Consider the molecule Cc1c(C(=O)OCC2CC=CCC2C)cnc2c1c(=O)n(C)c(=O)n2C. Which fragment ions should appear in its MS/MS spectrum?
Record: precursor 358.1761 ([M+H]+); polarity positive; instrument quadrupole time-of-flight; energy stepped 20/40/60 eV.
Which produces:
mz,intensity
92.0495,2
119.0606,4
120.0452,2
136.0395,3
147.0560,5
148.0397,18
165.0663,13
166.0503,14
175.0503,11
193.0612,83
232.0718,3
250.0828,100
358.1772,81
